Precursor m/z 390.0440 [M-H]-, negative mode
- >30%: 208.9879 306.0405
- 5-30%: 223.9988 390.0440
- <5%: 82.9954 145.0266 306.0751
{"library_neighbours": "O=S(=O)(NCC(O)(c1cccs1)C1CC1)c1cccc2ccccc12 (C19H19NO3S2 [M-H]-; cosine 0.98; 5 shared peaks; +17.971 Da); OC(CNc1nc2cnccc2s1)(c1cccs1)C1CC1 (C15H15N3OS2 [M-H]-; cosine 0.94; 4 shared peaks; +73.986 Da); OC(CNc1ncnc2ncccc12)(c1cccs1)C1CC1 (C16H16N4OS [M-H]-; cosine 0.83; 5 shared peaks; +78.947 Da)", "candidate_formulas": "C14H8ClF2N9O (+1.1 ppm), C10H13ClF3N5O6 (+1.6 ppm), C14H13N7O3S2 (-2.2 ppm), C20H11FN3O3P (-2.4 ppm), C16H16F3NO3S2 (-2.8 ppm); 91 CHNOPSFCl formulas within 5 ppm", "formula": "C16H16F3NO3S2", "groups": "alcohol; sulfonamide; benzene ring; thiophene; trifluoromethyl", "smiles": "O=S(=O)(NCC(O)(c1cccs1)C1CC1)c1cccc(C(F)(F)F)c1", "instrument": "Orbitrap ID-X", "collision_energy": "NCE 30"}
